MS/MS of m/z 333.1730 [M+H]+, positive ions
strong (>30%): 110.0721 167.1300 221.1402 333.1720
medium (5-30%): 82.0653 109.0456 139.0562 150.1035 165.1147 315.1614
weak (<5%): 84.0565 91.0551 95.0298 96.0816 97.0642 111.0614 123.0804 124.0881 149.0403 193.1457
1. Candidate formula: C17H21FN4O2
2. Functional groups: amide, benzene ring, piperidine, aryl fluoride
3. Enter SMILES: CC(Oc1cccc(F)c1)C(=O)N1CCC(c2nncn2C)CC1
4. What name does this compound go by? 2-(3-fluorophenoxy)-1-[4-(4-methyl-4H-1,2,4-triazol-3-yl)piperidin-1-yl]propan-1-one
5. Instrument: Bruker timsTOF Pro 2
6. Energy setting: stepped 20/40/60 eV
7. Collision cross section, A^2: 172.4
